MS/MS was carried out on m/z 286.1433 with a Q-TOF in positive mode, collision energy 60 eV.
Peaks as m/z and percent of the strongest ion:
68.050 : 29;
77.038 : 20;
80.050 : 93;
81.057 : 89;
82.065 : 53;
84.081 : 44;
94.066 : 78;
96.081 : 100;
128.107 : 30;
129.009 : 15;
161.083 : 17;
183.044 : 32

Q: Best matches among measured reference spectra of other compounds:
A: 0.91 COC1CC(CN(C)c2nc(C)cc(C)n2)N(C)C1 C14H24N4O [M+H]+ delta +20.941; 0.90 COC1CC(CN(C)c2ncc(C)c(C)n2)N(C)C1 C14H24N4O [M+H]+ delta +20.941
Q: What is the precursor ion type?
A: [M+H]+
Q: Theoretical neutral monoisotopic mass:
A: 285.1356
Q: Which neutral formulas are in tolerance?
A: C7H17F2N7O3 (-0.2 ppm), C12H20ClN5O (+1.4 ppm), C13H15N7O (+7.8 ppm), C7H20FN7O2S (-8.1 ppm), C8H24N5O2PS (-9.9 ppm); 25 CHNOPSFCl formulas within 10 ppm
Q: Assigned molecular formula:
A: C12H20ClN5O
Q: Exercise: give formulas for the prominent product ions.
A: 96.081 C6H10N+; 94.066 C6H8N+; 82.065 C5H8N+; 81.057 C5H7N+; 80.050 C5H6N+
Q: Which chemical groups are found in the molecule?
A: methoxy; tertiary amine; pyrrolidine; pyrimidine; aryl chloride
Q: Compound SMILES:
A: CN(CC1CC(OC)CN1C)c1ncnc(N)c1Cl
Q: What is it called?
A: 5-chloro-N4-{[(2S,4S)-4-methoxy-1-methylpyrrolidin-2-yl]methyl}-N4-methylpyrimidine-4,6-diamine
